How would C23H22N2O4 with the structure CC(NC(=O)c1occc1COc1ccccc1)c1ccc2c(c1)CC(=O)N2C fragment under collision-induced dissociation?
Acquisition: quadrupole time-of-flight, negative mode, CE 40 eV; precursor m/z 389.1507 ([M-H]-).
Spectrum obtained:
MZ:
93.035,157.053,172.077
Relative intensity:
54,16,100
CCS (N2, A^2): 204.3
